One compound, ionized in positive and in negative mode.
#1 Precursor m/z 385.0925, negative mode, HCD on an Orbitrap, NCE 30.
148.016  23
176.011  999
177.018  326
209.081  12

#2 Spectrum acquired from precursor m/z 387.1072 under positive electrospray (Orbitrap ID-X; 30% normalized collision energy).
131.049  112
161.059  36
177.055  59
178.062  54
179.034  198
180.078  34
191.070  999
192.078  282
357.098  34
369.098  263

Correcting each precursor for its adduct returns 386.0998 from 385.0925 as [M-H]-; 386.0999 from 387.1072 as [M+H]+.
{"formula": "C20H18O8", "fragments": "from the [M+H]+ precursor, 369.098 C20H17O7+; 192.078 C11H12O3+; 191.070 C11H11O3+; 179.034 C9H7O4+; 131.049 C9H7O+", "class": "Lignans, neolignans and related compounds / Coumarinolignans", "smiles": "COc1cc(C2Oc3cc4oc(=O)ccc4cc3OC2CO)cc(OC)c1O", "name": "Moluccanin"}
